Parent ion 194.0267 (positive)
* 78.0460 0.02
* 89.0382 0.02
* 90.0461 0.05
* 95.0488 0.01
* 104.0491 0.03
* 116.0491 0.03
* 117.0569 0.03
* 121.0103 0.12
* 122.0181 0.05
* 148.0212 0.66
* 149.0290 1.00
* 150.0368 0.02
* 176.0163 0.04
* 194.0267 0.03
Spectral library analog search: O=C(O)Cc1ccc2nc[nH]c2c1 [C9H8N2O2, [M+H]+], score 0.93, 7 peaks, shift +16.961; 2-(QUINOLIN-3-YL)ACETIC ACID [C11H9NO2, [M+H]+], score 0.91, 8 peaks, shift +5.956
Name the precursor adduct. [M+H]+
Candidate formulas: C9H7NO2S (-1.7 ppm), C4H8ClN5S (+2.7 ppm), C7HF2N5 (-3.0 ppm), C6H5F2NO4 (+3.9 ppm)
Top-ranked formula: C9H7NO2S
Precursor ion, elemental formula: C9H8NO2S+
Peak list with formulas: 176.0163 C9H6NOS+, 149.0290 C8H7NS+, 148.0212 C8H6NS+
Mass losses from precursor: H2O (water) to 176.0163, CH2O2 (formic acid (or H2O + CO)) to 148.0212
Double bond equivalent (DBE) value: 7
In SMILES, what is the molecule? O=C(O)Cc1ccc2ncsc2c1
Instrument: Orbitrap ID-X
CE: 60% (normalized)
